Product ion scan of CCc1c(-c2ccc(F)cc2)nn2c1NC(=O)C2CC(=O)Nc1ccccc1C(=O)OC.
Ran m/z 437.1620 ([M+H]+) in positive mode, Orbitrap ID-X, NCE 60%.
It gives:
strong (>30%): 200.034 [C11H6NO3+] 215.098 [C13H12FN2+] 258.103 [C14H13FN3O+]
medium (5-30%): 137.071 189.082 [C11H10FN2+] 206.109 [C11H13FN3+] 244.088 [C13H11FN3O+] 258.069
weak (<5%): 120.044 [C7H6NO+] 146.023 [C8H4NO2+] 172.039 [C10H6NO2+] 286.099 [C15H13FN3O2+]
